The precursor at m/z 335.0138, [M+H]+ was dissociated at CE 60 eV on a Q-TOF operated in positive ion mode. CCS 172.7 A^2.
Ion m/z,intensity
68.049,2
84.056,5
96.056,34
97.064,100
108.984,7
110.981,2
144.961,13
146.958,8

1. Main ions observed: 144.961 C6H3Cl2+; 108.984 C6H2Cl+; 96.056 C4H6N3+; 84.056 C3H6N3+
2. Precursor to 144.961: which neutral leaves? C5H10N4O2S
3. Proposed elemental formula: C11H12Cl2N4O2S
4. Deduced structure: Cc1n[nH]c(CN(C)S(=O)(=O)c2cc(Cl)ccc2Cl)n1
5. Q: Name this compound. 2,5-dichloro-N-methyl-N-[(3-methyl-1H-1,2,4-triazol-5-yl)methyl]benzene-1-sulfonamide
